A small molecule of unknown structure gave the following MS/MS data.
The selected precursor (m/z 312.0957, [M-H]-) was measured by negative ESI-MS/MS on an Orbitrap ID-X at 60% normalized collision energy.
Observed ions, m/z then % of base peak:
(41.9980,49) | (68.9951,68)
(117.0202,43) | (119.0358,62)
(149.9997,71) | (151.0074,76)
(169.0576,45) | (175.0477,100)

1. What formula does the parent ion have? C14H13F3N3O2-
2. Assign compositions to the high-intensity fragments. 175.0477 C7H6F3N2-; 68.9951 CF3-; 41.9980 CNO-
3. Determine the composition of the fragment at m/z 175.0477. C7H6F3N2-
4. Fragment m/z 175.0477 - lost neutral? C7H7NO2
5. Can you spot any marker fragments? 41.9980 = cyanate
6. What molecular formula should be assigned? C14H14F3N3O2
7. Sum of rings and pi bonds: 8
8. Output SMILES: O=C(Cn1nc(C(F)(F)F)cc1C1CC1)NCc1ccco1
9. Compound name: 2-[5-cyclopropyl-3-(trifluoromethyl)-1H-pyrazol-1-yl]-N-(2-furylmethyl)acetamide
